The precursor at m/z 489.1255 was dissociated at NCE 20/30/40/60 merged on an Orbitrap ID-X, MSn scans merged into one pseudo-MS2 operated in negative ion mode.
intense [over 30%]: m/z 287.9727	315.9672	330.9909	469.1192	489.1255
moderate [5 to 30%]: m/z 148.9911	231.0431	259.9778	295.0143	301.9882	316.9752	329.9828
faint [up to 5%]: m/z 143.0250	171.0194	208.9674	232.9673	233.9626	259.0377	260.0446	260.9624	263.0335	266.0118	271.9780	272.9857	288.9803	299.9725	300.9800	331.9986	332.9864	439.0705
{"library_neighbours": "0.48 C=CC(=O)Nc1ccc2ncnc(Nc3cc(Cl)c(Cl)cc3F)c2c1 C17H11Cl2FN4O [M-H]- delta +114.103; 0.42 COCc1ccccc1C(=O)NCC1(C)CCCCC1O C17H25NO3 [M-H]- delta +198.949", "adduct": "[M-H]-", "neutral_mass": "490.1339", "candidate_formulas": "C30H19FN2O4 (-0.2 ppm), C24H24ClF5O3 (-1.3 ppm), C16H26Cl2F6N4O2 (-1.9 ppm), C24H25Cl2FN4O2 (-2.2 ppm); 224 CHNOPSFCl formulas within 5 ppm", "formula": "C24H25Cl2FN4O2", "fragments": "469.1192 C24H23Cl2N4O2-; 330.9909 C15H7Cl2N3O2-; 315.9672 C14H4Cl2N3O2-", "smiles": "COc1cc2c(Nc3ccc(Cl)c(Cl)c3F)ncnc2cc1OCC1CC2CN(C)CC2C1", "name": "Tesevatinib"}
